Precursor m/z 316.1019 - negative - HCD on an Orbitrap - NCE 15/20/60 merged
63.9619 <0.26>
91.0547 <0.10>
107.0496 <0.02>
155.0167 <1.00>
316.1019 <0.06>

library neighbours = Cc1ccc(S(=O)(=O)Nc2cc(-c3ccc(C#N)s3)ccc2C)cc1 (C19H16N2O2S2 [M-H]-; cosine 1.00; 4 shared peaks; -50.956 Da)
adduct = [M-H]-
formula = C17H19NO3S
precursor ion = C17H18NO3S-
groups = amide, sulfone, benzene ring
name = N-phenyl-4-tosylbutanamide
smiles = Cc1ccc(S(=O)(=O)CCCC(=O)Nc2ccccc2)cc1
